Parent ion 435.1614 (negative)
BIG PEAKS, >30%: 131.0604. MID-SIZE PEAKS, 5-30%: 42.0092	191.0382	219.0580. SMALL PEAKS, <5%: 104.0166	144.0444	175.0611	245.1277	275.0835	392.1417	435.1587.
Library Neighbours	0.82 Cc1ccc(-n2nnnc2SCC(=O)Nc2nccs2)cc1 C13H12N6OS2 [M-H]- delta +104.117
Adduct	[M-H]-
Candidate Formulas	C22H24N6O2S (+1.2 ppm), C19H25FN6O3S (-1.4 ppm), C18H29FN2O7S (+1.7 ppm), C20H26FN4O4P (+2.5 ppm), C19H22F2N6O4 (+3.7 ppm); 100 CHNOPSFCl formulas within 5 ppm
Formula	C22H24N6O2S
Class	Tetrazoles
Smiles	COc1ccc2c(CCNC(=O)C(C)Sc3nnnn3-c3cccc(C)c3)c[nH]c2c1
Instrument	Orbitrap ID-X
Collision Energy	merged NCE 15/20/60
